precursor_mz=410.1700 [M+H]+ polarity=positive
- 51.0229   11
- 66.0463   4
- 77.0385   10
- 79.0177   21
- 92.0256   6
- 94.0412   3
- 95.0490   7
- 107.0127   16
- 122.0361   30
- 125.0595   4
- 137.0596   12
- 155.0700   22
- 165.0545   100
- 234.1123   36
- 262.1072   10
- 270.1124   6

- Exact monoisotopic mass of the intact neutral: 409.1638
- Formula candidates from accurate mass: C17H23F4N3O4 (+0.6 ppm), C22H23N3O5 (-2.6 ppm), C13H25F2N9S2 (-3.7 ppm), C10H20F5N9O3 (+4.4 ppm), C19H33Cl2NO2S (+4.4 ppm); 70 CHNOPSFCl formulas within 5 ppm
- Empirical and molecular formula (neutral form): C22H23N3O5
- Which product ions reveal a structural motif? 77.0385 = phenyl
- DBE: 13
- Predicted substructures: amide, methoxy, benzene ring, pyrrolidine
- Annotated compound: 5-[1-(2,6-DIMETHOXYBENZOYL)PYRROLIDIN-2-YL]-3-(4-METHOXYPHENYL)-1,2,4-OXADIAZOLE
- Give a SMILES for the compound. COc1ccc(-c2noc(C3CCCN3C(=O)c3c(OC)cccc3OC)n2)cc1
- Instrument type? Orbitrap ID-X, MSn scans merged into one pseudo-MS2
- Energy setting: NCE 15/20/40/60 merged
